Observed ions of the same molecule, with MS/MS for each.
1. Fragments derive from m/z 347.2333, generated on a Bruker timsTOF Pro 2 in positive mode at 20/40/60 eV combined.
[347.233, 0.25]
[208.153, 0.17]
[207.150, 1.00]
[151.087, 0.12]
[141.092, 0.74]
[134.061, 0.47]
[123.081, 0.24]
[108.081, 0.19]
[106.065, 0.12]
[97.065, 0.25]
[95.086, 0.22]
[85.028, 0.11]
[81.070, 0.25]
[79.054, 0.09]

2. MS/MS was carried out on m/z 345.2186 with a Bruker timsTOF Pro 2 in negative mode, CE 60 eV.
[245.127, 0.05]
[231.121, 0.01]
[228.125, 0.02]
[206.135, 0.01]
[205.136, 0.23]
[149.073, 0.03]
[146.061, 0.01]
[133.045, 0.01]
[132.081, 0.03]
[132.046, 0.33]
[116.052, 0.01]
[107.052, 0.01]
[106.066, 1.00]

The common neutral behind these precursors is 346.2260 from 347.2333 as [M+H]+, 346.2259 from 345.2186 as [M-H]-.
Q: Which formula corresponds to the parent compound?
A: C20H30N2O3
Q: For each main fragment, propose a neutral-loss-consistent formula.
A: from the [M+H]+ precursor, 207.150 C12H19N2O+; 141.092 C8H13O2+; 134.061 C8H8NO+; 97.065 C6H9O+; 81.070 C6H9+
Q: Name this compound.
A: N-(butan-2-yl)-3-methyl-4-[3-(oxan-2-yl)propanamido]benzamide
Q: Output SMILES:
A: CCC(C)NC(=O)c1ccc(NC(=O)CCC2CCCCO2)c(C)c1
